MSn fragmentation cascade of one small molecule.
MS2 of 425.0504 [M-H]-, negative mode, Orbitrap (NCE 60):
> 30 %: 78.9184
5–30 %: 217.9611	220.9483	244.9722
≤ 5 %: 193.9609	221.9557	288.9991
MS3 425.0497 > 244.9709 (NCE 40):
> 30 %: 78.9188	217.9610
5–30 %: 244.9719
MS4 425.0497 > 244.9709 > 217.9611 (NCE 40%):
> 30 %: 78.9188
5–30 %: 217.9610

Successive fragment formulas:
C21H18BrN2O3- -(C10H12O3)-> C11H6BrN2- -(CHN)-> C10H5BrN-
- Formula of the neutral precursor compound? C21H19BrN2O3
- Top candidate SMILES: O(Cc1ccccc1)C(=O)N1CCCC1C(=O)c1c[nH]c2ccc(Br)cc12
